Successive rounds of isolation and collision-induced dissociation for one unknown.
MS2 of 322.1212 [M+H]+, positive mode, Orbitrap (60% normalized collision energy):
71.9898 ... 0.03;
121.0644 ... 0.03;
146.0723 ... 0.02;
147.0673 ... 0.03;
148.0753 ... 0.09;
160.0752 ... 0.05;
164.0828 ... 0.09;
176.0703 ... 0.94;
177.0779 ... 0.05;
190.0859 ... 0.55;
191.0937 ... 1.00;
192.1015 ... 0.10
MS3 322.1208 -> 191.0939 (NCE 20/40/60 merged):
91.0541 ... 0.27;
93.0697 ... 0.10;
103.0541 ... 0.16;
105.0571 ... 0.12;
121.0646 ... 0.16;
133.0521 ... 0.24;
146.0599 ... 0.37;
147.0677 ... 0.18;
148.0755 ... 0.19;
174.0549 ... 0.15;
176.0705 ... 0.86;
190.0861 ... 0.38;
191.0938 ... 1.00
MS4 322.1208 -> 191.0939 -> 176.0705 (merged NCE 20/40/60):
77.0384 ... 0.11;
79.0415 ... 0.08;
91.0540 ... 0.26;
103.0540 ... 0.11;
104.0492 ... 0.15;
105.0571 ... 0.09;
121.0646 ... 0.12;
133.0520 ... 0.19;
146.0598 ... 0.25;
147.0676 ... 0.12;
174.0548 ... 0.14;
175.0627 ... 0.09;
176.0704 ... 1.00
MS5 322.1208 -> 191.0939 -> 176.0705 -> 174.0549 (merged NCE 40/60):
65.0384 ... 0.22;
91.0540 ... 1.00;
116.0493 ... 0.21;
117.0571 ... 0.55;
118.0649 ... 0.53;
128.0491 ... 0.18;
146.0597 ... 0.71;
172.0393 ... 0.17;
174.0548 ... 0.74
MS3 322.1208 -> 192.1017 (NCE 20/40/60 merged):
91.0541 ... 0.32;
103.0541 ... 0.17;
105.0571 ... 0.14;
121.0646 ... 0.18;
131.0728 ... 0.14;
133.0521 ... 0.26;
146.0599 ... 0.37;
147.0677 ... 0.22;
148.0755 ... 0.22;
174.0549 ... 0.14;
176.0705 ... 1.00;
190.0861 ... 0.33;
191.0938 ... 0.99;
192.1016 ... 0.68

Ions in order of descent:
C15H20N3O3S+ -(C4H7N2OS)-> C11H13NO2+ -(CH3)-> C10H10NO2+ -(H2)-> C10H8NO2+
C15H20N3O3S+ -(C4H6N2OS)-> C11H14NO2+
formula	C15H19N3O3S
smiles	COCc1nsc(N2CCc3cc(OC)c(OC)cc3C2)n1
